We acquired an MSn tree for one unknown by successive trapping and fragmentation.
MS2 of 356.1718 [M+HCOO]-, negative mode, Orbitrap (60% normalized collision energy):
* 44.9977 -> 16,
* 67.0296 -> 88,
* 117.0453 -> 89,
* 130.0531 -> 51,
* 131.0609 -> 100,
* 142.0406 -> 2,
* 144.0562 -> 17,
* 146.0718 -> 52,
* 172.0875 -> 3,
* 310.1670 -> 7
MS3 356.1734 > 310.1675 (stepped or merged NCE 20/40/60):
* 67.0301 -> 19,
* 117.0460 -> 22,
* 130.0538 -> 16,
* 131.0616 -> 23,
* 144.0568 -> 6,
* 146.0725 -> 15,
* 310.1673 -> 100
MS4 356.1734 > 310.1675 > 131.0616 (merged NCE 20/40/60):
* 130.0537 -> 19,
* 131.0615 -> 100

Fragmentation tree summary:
C18H22N5O3- -(CH2O2)-> C17H20N5O- -(C9H13N3O)-> C8H7N2-
1. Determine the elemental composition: C17H21N5O
2. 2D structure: OC1CC(Cn2cccn2)CC1NCc1cccc2cn[nH]c12
3. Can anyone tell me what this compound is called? rac-(1R,2R)-2-{[(1H-indazol-7-yl)methyl]amino}-4-[(1H-pyrazol-1-yl)methyl]cyclopentan-1-ol
